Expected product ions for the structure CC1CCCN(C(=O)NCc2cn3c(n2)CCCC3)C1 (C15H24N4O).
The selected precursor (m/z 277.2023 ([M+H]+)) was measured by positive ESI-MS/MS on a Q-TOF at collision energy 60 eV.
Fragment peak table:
135.093 100 C8H11N2+
120.069 12 C7H8N2+
94.053 11 C5H6N2+
107.061 10 C6H7N2+
118.066 6 C8H8N+
108.081 5 C7H10N+
93.058 3 C6H7N+
119.062 3 C7H7N2+
